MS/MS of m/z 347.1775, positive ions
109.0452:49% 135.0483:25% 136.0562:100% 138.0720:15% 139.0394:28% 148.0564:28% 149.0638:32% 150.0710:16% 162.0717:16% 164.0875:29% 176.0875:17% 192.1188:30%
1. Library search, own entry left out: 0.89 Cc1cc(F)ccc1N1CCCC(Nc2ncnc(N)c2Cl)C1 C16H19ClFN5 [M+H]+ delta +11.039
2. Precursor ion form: [M+H]+
3. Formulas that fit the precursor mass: C19H23FN2O3 (+2.8 ppm), C19H23F5 (-5.1 ppm), C14H29F2O5P (-5.3 ppm), C15H29ClF2O4 (-5.8 ppm), C16H25ClF2N4 (-9.7 ppm); 56 CHNOPSFCl formulas within 10 ppm
4. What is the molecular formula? C19H23FN2O3
5. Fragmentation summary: 192.1188 C12H15FN+, 164.0875 C10H11FN+, 149.0638 C9H8FN+, 136.0562 C8H7FN+, 109.0452 C7H6F+
6. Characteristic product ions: 109.0452 = fluorobenzyl
7. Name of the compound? N-[1-(4-fluoro-2-methylphenyl)piperidin-3-yl]-5-(hydroxymethyl)-3-methylfuran-2-carboxamide
8. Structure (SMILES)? Cc1cc(F)ccc1N1CCCC(NC(=O)c2oc(CO)cc2C)C1
9. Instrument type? Bruker timsTOF Pro 2
10. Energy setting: 60 eV
11. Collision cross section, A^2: 186.0
